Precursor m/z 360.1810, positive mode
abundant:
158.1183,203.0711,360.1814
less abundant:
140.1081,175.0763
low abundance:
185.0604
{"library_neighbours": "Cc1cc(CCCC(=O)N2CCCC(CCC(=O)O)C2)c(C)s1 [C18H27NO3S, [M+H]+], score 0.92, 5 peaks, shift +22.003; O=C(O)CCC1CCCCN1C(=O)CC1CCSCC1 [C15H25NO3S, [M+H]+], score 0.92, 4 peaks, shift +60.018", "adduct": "[M+H]+", "candidate_formulas": "C20H25NO5 (+1.3 ppm), C13H30FN3O3S2 (+6.9 ppm), C20H26ClN3O (-7.6 ppm), C24H25NS (+8.2 ppm), C12H26FN3O8 (+9.3 ppm); 52 CHNOPSFCl formulas within 10 ppm", "formula": "C20H25NO5", "fragments": "203.0711 C12H11O3+, 175.0763 C11H11O2+, 158.1183 C8H16NO2+, 140.1081 C8H14NO+", "smiles": "C(=O)(C1CC1c1ccc2c(c1)OCCO2)N1CCCCC1CCC(=O)O", "instrument": "Bruker timsTOF Pro 2", "collision_energy": "20 eV", "ccs": "191.2"}
